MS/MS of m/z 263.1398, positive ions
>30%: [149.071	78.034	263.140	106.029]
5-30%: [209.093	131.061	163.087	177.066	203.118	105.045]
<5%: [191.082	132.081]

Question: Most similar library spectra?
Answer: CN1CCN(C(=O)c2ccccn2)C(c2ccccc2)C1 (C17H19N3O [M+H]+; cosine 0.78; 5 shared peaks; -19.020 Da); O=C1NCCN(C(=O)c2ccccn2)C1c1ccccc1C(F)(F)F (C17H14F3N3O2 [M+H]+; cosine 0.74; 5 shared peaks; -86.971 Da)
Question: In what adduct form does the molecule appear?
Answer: [M+H]+
Question: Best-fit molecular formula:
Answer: C14H18N2O3
Question: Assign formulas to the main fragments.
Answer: 209.093 C10H13N2O3+; 203.118 C12H15N2O+; 177.066 C9H9N2O2+; 163.087 C9H11N2O+; 149.071 C8H9N2O+; 131.061 C8H7N2+; 106.029 C6H4NO+; 78.034 C5H4N+
Question: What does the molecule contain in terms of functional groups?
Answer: ester, amide, methoxy, pyridine
Question: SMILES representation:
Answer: COC(=O)C(C)N(C(=O)c1ccccn1)C1CCC1
Question: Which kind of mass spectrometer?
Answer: Bruker timsTOF Pro 2
Question: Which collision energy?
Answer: stepped 20/40/60 eV
Question: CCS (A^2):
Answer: 158.0
